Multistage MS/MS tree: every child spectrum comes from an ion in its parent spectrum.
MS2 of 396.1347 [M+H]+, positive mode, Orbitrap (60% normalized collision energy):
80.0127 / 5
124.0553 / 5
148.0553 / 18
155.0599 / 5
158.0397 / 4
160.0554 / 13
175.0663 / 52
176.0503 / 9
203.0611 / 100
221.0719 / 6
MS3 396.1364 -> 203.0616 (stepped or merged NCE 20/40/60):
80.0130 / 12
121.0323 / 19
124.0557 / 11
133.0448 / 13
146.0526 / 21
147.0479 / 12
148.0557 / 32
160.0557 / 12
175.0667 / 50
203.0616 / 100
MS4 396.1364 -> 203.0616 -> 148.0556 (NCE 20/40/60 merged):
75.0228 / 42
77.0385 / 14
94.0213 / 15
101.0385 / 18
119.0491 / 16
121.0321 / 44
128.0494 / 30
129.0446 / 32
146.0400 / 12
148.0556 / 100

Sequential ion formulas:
C21H19FN3O4+ -(C10H11NO3)-> C11H8FN2O+ -(C2HNO)-> C9H7FN+
What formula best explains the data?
C21H18FN3O4
Compound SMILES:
c1ccc(F)c(-c2ccc(=O)n(CC(=O)NC(Cc3ccccc3)C(=O)O)n2)c1
